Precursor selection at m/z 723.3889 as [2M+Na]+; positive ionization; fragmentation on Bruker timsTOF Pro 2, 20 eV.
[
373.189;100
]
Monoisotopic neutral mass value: 350.1994
Q: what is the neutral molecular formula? C22H26N2O2
Q: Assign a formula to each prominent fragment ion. 373.189 C22H26N2NaO2+
